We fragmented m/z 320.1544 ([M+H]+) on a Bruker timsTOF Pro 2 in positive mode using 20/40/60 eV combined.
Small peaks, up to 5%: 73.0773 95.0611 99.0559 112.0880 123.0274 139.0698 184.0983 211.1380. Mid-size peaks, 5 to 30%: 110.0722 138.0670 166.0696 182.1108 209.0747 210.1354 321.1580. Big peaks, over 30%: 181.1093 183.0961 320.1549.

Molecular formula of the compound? C15H21N5OS. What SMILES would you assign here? Cc1nn(C)cc1NC(=O)NCCN1CCc2sccc2C1. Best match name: 3-(1,3-dimethyl-1H-pyrazol-4-yl)-1-(2-{4H,5H,6H,7H-thieno[3,2-c]pyridin-5-yl}ethyl)urea.
